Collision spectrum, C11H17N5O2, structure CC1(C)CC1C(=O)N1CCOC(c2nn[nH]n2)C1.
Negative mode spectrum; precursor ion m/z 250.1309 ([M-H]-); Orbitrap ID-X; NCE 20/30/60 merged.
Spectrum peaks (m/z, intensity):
strong (>30%): 113.060 250.130 [C11H16N5O2-]
medium (5-30%): 42.009
weak (<5%): 154.073 156.102 164.107
